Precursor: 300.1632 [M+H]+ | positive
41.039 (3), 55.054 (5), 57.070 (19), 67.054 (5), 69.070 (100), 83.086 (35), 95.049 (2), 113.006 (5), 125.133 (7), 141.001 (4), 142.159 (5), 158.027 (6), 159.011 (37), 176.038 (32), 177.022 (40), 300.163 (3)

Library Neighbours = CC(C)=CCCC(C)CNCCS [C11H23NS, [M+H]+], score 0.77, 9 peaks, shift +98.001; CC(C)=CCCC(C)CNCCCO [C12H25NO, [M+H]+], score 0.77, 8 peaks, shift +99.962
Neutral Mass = 299.1555
Formula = C15H25NO3S
Precursor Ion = C15H26NO3S+
Fragments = 176.038 C6H10NO3S+; 159.011 C6H7O3S+; 83.086 C6H11+; 69.070 C5H9+; 57.070 C4H9+
Diagnostic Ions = 57.070 = butyl cation
Groups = amide; sulfone
Smiles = CCC(NC(=O)CC1C=CS(=O)(=O)C1)C1CCCCC1
Instrument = Orbitrap ID-X
Collision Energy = NCE 30%
